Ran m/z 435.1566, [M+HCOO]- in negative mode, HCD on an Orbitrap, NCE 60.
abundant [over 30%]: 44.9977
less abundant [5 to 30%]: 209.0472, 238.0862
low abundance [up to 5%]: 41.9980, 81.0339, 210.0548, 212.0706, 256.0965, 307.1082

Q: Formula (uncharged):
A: C23H22N2O4
Q: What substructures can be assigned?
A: amide; lactam; benzene ring; furan
Q: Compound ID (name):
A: 10-ETHYL-N-[1-(2-FURYL)-2-PROPANYL]-11-OXO-10,11-DIHYDRODIBENZO[B,F][1,4]OXAZEPINE-8-CARBOXAMIDE
Q: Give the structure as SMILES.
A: CCN1C(=O)c2ccccc2Oc2ccc(C(=O)NC(C)Cc3ccco3)cc21
